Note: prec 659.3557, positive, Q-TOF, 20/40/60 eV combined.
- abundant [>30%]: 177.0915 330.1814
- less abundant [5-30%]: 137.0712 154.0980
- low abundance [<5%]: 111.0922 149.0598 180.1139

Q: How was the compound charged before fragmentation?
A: [2M+H]+
Q: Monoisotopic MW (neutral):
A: 329.1739
Q: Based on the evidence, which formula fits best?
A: C18H23N3O3
Q: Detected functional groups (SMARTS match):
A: amide; benzene ring; pyrazole
Q: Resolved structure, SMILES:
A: Cc1nn(C)c(C)c1C(=O)NC(C)c1ccc2c(c1)OCCCO2
